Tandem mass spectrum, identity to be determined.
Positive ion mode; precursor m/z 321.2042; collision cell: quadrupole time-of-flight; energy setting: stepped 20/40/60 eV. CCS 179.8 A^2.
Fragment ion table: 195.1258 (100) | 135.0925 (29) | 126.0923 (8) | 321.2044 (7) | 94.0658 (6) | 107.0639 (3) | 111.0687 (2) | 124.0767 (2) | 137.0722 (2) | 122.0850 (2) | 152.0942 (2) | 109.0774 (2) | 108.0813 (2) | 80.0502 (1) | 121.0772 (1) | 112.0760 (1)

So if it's [M+H]+, the molecule itself is 321.2042 - 1.0073 = 320.1969 Da.
Of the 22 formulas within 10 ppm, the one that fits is C15H24N6O2 (+2.7 ppm, RDBE 7).
With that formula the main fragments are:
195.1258 C9H15N4O+, loss of C6H10N2O
94.0658 C6H8N+, loss of C9H17N5O2
In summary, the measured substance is COC1CN(Cc2nc(CC(C)C)no2)CC1c1cn(C)nn1, of composition C15H24N6O2.
